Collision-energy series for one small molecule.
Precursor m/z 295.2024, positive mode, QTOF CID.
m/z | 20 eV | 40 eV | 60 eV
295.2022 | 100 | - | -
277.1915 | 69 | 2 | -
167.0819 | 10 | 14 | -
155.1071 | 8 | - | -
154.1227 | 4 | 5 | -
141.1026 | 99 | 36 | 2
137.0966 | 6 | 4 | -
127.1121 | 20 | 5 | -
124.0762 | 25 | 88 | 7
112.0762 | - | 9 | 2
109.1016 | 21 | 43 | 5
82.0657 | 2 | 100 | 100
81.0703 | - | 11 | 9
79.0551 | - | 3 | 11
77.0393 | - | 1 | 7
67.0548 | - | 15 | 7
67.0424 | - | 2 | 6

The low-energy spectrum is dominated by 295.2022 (C16H27N2O3+), the high-energy spectrum by 82.0657 (C5H8N+).
{"adduct": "[M+H]+", "fragments": "277.1915 C16H25N2O2+; 167.0819 C8H11N2O2+; 141.1026 C7H13N2O+; 127.1121 C8H15O+; 124.0762 C7H10NO+; 109.1016 C8H13+; 82.0657 C5H8N+; 81.0703 C6H9+", "formula": "C16H26N2O3", "smiles": "Cc1noc(C)c1CCNC(=O)C1CCCOC1C(C)C"}
